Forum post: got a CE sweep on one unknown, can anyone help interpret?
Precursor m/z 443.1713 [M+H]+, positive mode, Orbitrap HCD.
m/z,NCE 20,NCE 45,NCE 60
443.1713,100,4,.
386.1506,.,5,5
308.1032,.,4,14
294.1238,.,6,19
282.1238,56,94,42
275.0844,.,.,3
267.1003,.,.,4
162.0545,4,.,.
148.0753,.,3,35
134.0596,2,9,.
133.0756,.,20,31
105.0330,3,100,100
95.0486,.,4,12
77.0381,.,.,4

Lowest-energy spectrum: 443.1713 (C25H23N4O4+) on top. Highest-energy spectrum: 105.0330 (C7H5O+) on top.
Molecular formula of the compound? C25H22N4O4. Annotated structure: c1cc(-n2c(C)nc3ccc(NC(=O)CNC(=O)c4ccccc4)cc3c2=O)ccc1OC.
